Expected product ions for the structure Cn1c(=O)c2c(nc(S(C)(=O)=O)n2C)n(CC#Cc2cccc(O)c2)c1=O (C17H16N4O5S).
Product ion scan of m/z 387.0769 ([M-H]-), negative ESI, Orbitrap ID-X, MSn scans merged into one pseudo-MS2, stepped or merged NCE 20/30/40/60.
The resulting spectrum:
30-100%: 257.0344 [C8H9N4O4S-], 193.0729 [C8H9N4O2-], 179.0574 [C7H7N4O2-], 323.1138, 122.0359, 136.0516. 5-30%: 178.0495 [C7H6N4O2-], 200.0134, 41.9983 [CNO-], 177.0417 [C7H5N4O2-], 121.0281, 387.0758 [C17H15N4O5S-], 192.0651 [C8H8N4O2-], 184.9899, 164.0340.
